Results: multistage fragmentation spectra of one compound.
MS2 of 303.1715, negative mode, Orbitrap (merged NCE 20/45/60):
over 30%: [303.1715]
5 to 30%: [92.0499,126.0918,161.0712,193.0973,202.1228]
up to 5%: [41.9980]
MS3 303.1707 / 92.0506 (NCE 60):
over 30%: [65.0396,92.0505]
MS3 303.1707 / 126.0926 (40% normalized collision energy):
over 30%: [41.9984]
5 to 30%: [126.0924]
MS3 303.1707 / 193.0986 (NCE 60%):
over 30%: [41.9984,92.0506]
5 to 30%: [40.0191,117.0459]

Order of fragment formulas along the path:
C17H23N2O3-, minus C11H17NO3 gives C6H6N-
C17H23N2O3-, minus C10H11NO2 gives C7H12NO-
C17H23N2O3-, minus C7H10O gives C10H13N2O2-
ADDUCT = [M-H]-
FORMULA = C17H24N2O3
SMILES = COCCNC(=O)c1cccc(NC(=O)C2CCCCC2)c1
